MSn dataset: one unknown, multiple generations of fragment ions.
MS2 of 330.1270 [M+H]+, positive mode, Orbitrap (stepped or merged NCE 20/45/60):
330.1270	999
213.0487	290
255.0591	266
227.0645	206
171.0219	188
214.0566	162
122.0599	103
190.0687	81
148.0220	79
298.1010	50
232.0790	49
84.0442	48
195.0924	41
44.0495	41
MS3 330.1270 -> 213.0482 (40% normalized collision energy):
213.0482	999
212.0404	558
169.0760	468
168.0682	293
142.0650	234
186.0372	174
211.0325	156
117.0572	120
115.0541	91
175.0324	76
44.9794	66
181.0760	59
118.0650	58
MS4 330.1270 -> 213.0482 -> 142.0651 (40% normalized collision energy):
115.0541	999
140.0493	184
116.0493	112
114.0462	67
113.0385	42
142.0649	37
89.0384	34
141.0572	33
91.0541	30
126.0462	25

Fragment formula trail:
C17H20N3O2S+ -(C5H11NO2)-> C12H9N2S+
{"formula": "C17H19N3O2S", "smiles": "COCCNC(=O)CCc1csc2nc(-c3ccccc3)cn12"}
